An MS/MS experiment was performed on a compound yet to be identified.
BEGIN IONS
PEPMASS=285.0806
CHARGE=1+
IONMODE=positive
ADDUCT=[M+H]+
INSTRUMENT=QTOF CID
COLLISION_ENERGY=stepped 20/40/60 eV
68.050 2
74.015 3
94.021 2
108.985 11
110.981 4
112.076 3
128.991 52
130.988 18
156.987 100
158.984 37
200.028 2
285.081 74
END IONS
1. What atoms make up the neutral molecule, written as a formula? C13H14ClFN2O2
2. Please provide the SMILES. O=C(c1cccc(F)c1Cl)N1CCOC2CNCC21
